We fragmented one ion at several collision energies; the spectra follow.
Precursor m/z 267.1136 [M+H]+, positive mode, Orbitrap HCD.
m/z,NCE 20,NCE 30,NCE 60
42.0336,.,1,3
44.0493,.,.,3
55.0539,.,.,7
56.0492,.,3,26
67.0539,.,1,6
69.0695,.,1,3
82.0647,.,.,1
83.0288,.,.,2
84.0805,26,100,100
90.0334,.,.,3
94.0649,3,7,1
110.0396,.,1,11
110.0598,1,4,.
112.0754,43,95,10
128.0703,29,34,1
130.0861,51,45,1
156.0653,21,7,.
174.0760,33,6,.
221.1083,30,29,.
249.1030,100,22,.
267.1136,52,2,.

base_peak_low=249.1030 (C13H14FN2O2+); base_peak_high=84.0805 (C5H10N+)
{"formula": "C13H15FN2O3", "smiles": "O=C(O)C1CCCN(C(=O)Nc2ccccc2F)C1"}
